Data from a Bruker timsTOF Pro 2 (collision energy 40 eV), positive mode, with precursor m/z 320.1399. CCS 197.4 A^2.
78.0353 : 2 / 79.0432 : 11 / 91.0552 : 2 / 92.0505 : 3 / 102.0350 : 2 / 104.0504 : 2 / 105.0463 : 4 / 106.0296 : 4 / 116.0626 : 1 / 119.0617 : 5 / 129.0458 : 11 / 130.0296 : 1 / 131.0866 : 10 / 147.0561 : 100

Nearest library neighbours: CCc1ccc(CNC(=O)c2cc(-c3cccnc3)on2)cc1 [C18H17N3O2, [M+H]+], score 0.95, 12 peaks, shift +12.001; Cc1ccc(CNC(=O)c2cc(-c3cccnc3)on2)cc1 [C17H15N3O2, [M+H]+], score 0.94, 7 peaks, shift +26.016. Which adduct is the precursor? [M+H]+. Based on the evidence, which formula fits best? C19H17N3O2. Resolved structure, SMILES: O=C(NCc1ccc2c(c1)CCC2)c1cc(-c2cccnc2)on1.
